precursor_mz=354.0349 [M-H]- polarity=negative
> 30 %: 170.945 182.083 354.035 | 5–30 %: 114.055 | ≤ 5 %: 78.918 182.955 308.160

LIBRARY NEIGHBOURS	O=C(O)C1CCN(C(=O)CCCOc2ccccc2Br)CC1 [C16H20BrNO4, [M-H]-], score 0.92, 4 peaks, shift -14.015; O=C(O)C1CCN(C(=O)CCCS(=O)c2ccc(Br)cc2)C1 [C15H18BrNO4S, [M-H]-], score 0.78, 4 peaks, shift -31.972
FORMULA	C15H18BrNO4
PRECURSOR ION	C15H17BrNO4-
FRAGMENTS	182.083 C9H12NO3-, 170.945 C6H4BrO-, 114.055 C5H8NO2-, 78.918 Br-
SMILES	O=C(O)C1CCN(C(=O)CCCOc2ccccc2Br)C1
NAME	1-[4-(2-bromophenoxy)butanoyl]pyrrolidine-3-carboxylic acid
INSTRUMENT	Bruker timsTOF Pro 2
COLLISION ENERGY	20 eV
CCS	247.4
